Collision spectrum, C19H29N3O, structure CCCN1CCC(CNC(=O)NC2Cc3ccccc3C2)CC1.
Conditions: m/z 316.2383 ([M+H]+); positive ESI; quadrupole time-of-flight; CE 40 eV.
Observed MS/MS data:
98.097	15% = C6H12N+
117.071	12% = C9H9+
138.128	3% = C9H16N+
140.144	100% = C9H18N+
141.103	6% = C7H13N2O+
183.150	93% = C10H19N2O+
CCS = 182.1
